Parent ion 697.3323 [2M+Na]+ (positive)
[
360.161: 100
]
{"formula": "C18H27NO3S", "precursor_ion": "C36H54N2NaO6S2+", "instrument": "Bruker timsTOF Pro 2", "collision_energy": "stepped 20/40/60 eV", "ccs": "260.6"}
